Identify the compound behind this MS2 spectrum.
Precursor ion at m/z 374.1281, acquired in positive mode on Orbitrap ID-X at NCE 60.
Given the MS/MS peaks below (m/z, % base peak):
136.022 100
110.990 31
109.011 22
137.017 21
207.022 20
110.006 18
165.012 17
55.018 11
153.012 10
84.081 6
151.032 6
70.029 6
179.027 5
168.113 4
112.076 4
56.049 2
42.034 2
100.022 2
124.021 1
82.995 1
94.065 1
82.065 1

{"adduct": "[M+H]+", "precursor_ion": "C17H20N5O3S+", "fragments": "207.022 C9H7N2O2S+, 165.012 C7H5N2OS+, 153.012 C6H5N2OS+, 151.032 C7H7N2S+, 137.017 C6H5N2S+, 84.081 C5H10N+, 70.029 C3H4NO+, 55.018 C3H3O+", "formula": "C17H19N5O3S", "rdbe": "11", "smiles": "Cc1noc(C2CCN(C(=O)CCc3nnc(-c4ccsc4)o3)CC2)n1"}
